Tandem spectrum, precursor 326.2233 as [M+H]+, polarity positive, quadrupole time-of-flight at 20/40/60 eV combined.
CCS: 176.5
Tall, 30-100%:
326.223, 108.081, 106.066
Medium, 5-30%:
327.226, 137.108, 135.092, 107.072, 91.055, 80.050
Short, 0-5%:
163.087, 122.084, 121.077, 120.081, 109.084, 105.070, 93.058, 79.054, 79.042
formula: C20H27N3O
smiles: CC(c1cccnc1)N(C)C(=O)NC(C)C(C)(C)c1ccccc1
